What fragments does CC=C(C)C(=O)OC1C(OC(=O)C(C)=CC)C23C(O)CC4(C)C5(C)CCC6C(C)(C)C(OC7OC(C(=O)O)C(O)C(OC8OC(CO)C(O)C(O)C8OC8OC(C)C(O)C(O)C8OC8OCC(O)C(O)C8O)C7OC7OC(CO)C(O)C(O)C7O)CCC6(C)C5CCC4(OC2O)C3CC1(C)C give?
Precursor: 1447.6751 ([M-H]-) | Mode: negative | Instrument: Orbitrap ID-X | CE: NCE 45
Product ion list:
strong (>30%): 71.0134 [C3H3O2-] 73.0292 [C3H5O2-] 85.0292 [C4H5O2-] 99.0449 [C5H7O2-] 113.0243 [C5H5O3-] 115.0398 [C5H7O3-] 131.0346 [C5H7O4-] 143.0347 [C6H7O4-] 205.0711 [C8H13O6-]
medium (5-30%): 87.0085 [C3H3O3-] 87.0449 [C4H7O2-] 89.0242 [C3H5O3-] 95.0136 [C5H3O2-] 101.0240 [C4H5O3-] 145.0503 [C6H9O4-] 191.0557 [C7H11O6-]
